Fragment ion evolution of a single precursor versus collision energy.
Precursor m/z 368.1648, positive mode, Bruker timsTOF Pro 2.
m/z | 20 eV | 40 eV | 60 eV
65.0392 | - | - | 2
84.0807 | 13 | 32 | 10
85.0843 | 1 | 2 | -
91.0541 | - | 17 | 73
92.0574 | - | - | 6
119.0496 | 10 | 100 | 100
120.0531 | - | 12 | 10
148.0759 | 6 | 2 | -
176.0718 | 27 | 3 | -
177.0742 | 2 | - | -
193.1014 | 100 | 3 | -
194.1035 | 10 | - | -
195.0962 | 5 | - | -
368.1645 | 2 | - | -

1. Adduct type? [M+H]+
2. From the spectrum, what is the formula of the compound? C17H25N3O4S
3. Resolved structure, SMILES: Cc1ccc(C(=O)NCC(=O)N2CCC(N(C)S(C)(=O)=O)CC2)cc1
